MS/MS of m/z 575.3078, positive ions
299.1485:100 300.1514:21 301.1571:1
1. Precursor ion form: [2M+Na]+
2. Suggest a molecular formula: C14H20N4O2
3. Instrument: Bruker timsTOF Pro 2
4. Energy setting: 60 eV
5. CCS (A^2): 234.7
